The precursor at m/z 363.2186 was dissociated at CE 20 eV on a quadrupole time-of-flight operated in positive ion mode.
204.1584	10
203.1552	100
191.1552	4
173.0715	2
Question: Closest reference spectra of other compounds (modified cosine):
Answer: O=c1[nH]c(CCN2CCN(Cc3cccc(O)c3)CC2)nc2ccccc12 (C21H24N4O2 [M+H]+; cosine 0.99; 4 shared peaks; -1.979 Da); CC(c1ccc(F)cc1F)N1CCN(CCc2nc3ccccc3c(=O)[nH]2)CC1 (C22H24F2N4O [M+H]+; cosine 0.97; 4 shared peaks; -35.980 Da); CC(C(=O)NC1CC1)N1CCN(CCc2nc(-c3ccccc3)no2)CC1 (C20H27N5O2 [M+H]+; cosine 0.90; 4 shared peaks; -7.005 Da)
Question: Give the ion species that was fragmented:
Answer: [M+H]+
Question: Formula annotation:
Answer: C22H26N4O
Question: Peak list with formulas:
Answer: 203.1552 C13H19N2+, 191.1552 C12H19N2+
Question: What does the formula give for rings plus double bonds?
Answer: 12
Question: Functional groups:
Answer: tertiary amine; benzene ring; piperazine; pyrimidine
Question: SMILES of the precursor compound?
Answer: Cc1ccccc1CN1CCN(CCc2nc3ccccc3c(=O)[nH]2)CC1
